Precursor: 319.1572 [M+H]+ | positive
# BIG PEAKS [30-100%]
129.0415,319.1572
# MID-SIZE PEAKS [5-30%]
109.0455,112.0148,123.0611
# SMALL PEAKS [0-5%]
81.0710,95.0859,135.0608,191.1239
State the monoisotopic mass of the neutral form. 318.1492
Suggest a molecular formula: C16H19FN4O2
Report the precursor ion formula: C16H20FN4O2+
Identify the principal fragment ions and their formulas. 129.0415 C3H5N4O2+; 112.0148 C3H2N3O2+; 109.0455 C7H6F+
Identify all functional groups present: amide, benzene ring, aryl fluoride
Library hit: N-{[1-(3-fluorophenyl)cyclohexyl]methyl}-5-oxo-2,5-dihydro-1H-1,2,4-triazole-3-carboxamide
Structure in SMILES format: O=C(NCC1(c2cccc(F)c2)CCCCC1)c1nc(=O)[nH][nH]1
Instrument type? Bruker timsTOF Pro 2
Which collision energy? 20 eV
Collision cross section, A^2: 175.7
